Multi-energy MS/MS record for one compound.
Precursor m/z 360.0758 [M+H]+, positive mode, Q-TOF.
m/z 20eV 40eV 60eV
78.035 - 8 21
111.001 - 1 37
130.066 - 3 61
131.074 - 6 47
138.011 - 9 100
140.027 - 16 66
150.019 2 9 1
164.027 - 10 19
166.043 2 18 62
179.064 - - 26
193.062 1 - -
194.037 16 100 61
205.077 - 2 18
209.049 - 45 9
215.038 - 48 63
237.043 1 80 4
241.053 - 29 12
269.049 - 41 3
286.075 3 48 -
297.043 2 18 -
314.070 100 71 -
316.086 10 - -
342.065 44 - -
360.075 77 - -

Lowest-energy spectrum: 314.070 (C16H13ClN3O2+) on top. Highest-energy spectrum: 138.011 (C7H5ClN+) on top.
1. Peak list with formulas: 342.065 C17H13ClN3O3+; 314.070 C16H13ClN3O2+; 297.043 C16H10ClN2O2+; 286.075 C15H13ClN3O+; 269.049 C15H10ClN2O+; 237.043 C11H10ClN2O2+; 209.049 C10H10ClN2O+; 194.037 C10H9ClNO+
2. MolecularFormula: C17H14ClN3O4
3. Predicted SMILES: O=C(NC1CCN(c2cccc(Cl)c2)C1=O)c1ccc(C(=O)O)nc1
